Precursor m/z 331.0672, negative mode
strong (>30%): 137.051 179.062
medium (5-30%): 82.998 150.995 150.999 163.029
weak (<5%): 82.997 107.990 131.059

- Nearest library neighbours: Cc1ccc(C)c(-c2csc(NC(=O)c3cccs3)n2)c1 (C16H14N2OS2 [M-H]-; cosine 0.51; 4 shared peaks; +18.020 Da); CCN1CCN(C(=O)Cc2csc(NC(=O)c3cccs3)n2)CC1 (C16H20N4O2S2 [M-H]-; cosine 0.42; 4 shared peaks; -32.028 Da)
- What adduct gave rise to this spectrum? [M-H]-
- Molecular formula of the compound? C15H13FN4O2S
- MS2 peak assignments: 137.051 C7H6FN2-
- How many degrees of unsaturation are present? 11
- Top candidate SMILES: CC(=O)Nc1ccc(F)c(NCc2noc(-c3ccsc3)n2)c1
- MS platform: Bruker timsTOF Pro 2
- Collision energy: 40 eV
- CCS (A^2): 172.1
